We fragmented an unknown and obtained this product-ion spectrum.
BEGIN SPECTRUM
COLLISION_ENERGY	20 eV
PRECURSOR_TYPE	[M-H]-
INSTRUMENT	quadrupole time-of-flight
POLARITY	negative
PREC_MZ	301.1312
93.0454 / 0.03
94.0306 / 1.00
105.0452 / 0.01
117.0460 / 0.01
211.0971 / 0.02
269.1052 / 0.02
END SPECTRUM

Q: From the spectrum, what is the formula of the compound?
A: C15H18N4O3
Q: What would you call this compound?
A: 1-[(4R)-2-(1H-imidazol-2-yl)-4-methoxypyrrolidin-1-yl]-2-(pyridin-3-yloxy)ethan-1-one
Q: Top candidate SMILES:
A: COC1CC(c2ncc[nH]2)N(C(=O)COc2cccnc2)C1
